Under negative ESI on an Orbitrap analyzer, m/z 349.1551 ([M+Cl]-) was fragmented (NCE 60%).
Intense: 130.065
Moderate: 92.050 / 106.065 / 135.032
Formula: C16H22N6O
Fragments: 92.050 C6H6N-
Rdbe: 9
Smiles: c1ccc(C)c(NC(=O)Nc2cnc(N(C)C)nc2N(C)C)c1
